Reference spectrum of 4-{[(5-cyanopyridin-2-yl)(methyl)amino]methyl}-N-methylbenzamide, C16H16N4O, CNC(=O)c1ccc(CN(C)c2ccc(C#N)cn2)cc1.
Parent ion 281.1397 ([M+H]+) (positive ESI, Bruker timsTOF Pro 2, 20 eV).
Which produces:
Product m/z	Relative intensity	assignment
120.082	24	C8H10N+
146.072	4	C8H8N3+
148.076	100	C9H10NO+
250.098	12	C15H12N3O+
281.140	18	C16H17N4O+
